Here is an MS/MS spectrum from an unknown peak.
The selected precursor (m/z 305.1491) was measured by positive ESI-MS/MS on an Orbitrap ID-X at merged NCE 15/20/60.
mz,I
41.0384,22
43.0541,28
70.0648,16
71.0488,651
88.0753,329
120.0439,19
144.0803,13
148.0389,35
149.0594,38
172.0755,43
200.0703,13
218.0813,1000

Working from [M+H]+: M = 305.1491 - 1.0073 = 304.1418 Da.
Filtering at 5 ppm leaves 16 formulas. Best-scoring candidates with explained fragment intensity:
C16H20N2O4 -1.6 ppm, 100%
C10H21N6O3P +1.8 ppm, 98%
C9H17FN8O3 +3.5 ppm, 98%
Most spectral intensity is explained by C16H20N2O4; it sits at -1.6 ppm with RDBE 8.
Major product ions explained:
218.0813 C12H12NO3+, loss of morpholine (C4H9NO)
172.0755 C11H10NO+, loss of C5H11NO3
148.0389 C8H6NO2+, loss of C8H15NO2
88.0753 C4H10NO+, loss of C12H11NO3
71.0488 C4H7O+, loss of C12H14N2O3
Portions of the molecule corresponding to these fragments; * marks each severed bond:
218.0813 *C(=O)c1ccccc1NC(=O)C1CCCO1
148.0389 *C(=O)Nc1ccccc1C(*)=O
88.0753 *N1CCOCC1
71.0488 *C1CCCO1
Final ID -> O=C(Nc1ccccc1C(=O)N1CCOCC1)C1CCCO1 | C16H20N2O4
